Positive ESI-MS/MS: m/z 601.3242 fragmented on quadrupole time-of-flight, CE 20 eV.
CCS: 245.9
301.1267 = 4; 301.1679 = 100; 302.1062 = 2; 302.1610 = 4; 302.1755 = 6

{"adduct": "[2M+H]+", "formula": "C16H20N4O2"}
